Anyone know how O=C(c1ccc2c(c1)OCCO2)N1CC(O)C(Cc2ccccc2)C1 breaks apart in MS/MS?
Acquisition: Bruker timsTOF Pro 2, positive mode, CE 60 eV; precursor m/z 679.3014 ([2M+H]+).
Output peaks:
163.039 (100, C9H7O3+), 340.154 (61, C20H22NO4+), 143.086 (7, C11H11+), 322.144 (6, C20H20NO3+), 91.055 (4, C7H7+), 204.104 (3, C12H14NO2+)
Ion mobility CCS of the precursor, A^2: 262.7
